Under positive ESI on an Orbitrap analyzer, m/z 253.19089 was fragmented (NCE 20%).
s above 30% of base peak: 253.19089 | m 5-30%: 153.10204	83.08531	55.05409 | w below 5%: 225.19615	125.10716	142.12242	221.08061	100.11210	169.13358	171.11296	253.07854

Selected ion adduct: [M+H]+
Give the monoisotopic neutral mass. 252.1838
Candidate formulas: C14H24N2O2 (-0.7 ppm), C9H25ClN6 (+2.7 ppm), C7H24N8S (-3.4 ppm)
So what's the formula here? C14H24N2O2
Structural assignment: CC(C)CC1COC(C2=NC(CC(C)C)CO2)=N1
